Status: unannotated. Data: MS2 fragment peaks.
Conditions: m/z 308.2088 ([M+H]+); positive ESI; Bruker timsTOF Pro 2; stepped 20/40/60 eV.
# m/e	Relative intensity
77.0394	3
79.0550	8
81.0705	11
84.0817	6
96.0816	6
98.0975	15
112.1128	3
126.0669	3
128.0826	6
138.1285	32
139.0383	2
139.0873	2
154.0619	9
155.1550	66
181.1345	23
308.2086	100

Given [M+H]+, one obtains M = 308.2088 - 1.0073 = 307.2015 Da.
10 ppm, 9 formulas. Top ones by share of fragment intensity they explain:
C12H26FN5O3 -1.4 ppm, 64%
C15H25N5O2 +2.3 ppm, 88%
C13H30N3O3P -3.1 ppm, 69%
C10H23F2N9 -9.5 ppm, 65%
Result: C15H25N5O2 explains the most MS/MS signal at +2.3 ppm, RDBE 6.
So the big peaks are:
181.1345 C10H17N2O+, loss of C5H9N3O
155.1550 C9H19N2+, loss of C6H7N3O2
138.1285 C9H16N+, loss of C6H10N4O2
98.0975 C6H12N+, loss of C9H14N4O2
81.0705 C6H9+, loss of C9H17N5O2
These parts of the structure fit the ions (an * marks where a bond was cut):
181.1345 *C(=O)NCC1CCCCN1C1CC1
155.1550 *NCC1CCCCN1C1CC1
138.1285 *CC1CCCCN1C1CC1
Spectrum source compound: COc1nn(C)cc1NC(=O)NCC1CCCCN1C1CC1, C15H25N5O2.
